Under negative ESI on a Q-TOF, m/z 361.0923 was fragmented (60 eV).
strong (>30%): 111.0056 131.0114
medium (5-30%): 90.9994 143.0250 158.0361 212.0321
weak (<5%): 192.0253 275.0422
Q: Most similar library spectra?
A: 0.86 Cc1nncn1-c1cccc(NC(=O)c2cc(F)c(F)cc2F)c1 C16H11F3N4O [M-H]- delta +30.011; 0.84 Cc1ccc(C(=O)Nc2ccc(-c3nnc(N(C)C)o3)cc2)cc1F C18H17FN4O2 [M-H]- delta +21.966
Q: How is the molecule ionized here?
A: [M-H]-
Q: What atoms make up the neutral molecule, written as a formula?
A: C17H13F3N4O2
Q: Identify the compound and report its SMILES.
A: CN(C)c1nnc(-c2ccc(NC(=O)c3cc(F)c(F)c(F)c3)cc2)o1
